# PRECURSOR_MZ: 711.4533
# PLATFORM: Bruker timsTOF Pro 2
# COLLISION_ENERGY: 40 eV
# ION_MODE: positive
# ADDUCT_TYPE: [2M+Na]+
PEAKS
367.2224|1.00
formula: C18H28N6O
fragments: 367.2224 C18H28N6NaO+
rdbe: 8
